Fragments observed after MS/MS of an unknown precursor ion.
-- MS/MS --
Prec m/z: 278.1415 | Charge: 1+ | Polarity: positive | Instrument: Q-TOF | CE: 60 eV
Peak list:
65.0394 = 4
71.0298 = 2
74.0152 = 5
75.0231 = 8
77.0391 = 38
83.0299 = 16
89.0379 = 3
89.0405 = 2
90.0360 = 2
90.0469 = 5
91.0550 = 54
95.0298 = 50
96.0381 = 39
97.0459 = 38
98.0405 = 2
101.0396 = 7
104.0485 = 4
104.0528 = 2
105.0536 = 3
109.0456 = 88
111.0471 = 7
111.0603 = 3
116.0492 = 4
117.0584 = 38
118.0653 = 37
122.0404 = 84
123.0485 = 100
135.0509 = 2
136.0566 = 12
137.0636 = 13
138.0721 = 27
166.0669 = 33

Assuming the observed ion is [M+H]+, M is 278.1415 - 1.0073 = 277.1342 Da.
The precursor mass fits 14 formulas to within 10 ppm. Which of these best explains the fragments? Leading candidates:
C13H16FN5O +1.2 ppm, 99%
C10H17F2N5O2 -2.9 ppm, 74%
C11H21FN3O2P -4.8 ppm, 73%
Preferred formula C13H16FN5O -- +1.2 ppm, RDBE 8, strongest fragment support.
What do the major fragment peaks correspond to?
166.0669 C9H9FNO+, loss of C4H8N4
123.0485 C7H6FN+, loss of C6H11N4O
122.0404 C7H5FN+, loss of C6H12N4O
118.0653 C8H8N+, loss of C5H9FN4O
109.0456 C7H6F+, loss of C6H11N5O; fluorobenzyl
97.0459 C6H6F+, loss of C7H11N5O
96.0381 C6H5F+, loss of C7H12N5O
95.0298 C6H4F+, loss of C7H13N5O
77.0391 C6H5+, loss of C7H12FN5O; phenyl
Q: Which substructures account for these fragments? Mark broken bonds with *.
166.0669 *C(=O)c1ccc(N(C)C)c(F)c1
118.0653 *c1ccc(N(C)C)c(*)c1
97.0459 *c1ccc(*)c(F)c1
96.0381 *c1ccc(*)c(F)c1
In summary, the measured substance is CN(C)c1ccc(C(=O)NCc2nncn2C)cc1F, of composition C13H16FN5O.
